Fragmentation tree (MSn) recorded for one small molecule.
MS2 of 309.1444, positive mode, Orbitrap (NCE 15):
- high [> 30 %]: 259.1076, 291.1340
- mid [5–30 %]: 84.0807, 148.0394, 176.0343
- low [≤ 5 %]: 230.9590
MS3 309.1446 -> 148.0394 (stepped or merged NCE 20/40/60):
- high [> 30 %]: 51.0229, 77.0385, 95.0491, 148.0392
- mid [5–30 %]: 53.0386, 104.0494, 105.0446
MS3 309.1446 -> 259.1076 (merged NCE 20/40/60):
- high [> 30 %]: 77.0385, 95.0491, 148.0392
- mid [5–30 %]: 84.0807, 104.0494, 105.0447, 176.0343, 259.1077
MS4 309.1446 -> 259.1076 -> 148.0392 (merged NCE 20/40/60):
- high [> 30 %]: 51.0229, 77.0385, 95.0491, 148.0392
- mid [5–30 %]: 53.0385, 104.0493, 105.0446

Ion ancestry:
C15H21N2O5+ -(C7H15NO3)-> C8H6NO2+
C15H21N2O5+ -(CH6O2)-> C14H15N2O3+ -(C6H9NO)-> C8H6NO2+
1. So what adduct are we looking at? [M+H]+
2. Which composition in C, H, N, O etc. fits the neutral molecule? C15H20N2O5
3. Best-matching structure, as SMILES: COCCC(C)(O)CNC(=O)Cn1c(=O)oc2ccccc21
